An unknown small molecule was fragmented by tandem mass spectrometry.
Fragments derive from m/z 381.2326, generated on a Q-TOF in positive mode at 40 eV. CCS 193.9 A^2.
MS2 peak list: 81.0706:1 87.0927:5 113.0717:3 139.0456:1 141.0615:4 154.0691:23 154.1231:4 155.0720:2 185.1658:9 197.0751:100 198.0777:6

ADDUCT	[M+H]+
FORMULA	C19H32N4O2S
SMILES	CCc1nc(CCNC(=O)N2CCN(C)C3(CCOCC3)CC2)sc1C
